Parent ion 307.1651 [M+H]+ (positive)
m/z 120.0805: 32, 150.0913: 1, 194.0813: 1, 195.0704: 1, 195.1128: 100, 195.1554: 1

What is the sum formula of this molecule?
C16H22N2O4
Parent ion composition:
C16H23N2O4+
Canonical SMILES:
NC(=O)C(O)C(Cc1ccccc1)NC(=O)OC1CCCC1
Instrument:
Orbitrap ID-X
Energy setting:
15% (normalized)
